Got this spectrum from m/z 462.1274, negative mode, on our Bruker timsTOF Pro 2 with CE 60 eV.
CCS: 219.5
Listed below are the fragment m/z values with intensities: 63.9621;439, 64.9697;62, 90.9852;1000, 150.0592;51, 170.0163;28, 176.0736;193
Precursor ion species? [M+HCOO]-. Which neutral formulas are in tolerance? C18H25ClFN3O3S (+0.7 ppm), C13H17F2N9O5 (-6.9 ppm), C14H26ClF5NO3P (+7.9 ppm); 176 CHNOPSFCl formulas within 10 ppm. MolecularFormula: C18H25ClFN3O3S. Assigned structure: CC1(C)CCN(C(=O)NC2CCN(c3ccc(Cl)c(F)c3)C2)CCS1(=O)=O.
